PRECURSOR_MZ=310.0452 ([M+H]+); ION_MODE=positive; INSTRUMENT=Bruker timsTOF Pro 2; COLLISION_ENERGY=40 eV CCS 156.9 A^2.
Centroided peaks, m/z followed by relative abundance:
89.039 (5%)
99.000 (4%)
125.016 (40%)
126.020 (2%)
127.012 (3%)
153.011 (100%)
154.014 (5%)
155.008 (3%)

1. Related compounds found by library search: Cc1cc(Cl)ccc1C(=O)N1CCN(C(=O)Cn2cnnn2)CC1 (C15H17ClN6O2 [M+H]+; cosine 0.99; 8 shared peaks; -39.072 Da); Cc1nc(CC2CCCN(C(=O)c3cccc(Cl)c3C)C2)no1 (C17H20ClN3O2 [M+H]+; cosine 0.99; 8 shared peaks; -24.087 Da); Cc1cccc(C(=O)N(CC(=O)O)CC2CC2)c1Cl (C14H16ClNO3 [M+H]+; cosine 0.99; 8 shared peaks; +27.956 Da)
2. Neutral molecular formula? C12H11ClF3NO3
3. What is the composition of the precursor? C12H12ClF3NO3+
4. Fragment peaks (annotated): 89.039 C7H5+
5. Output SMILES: Cc1cccc(C(=O)NC(CC(=O)O)C(F)(F)F)c1Cl
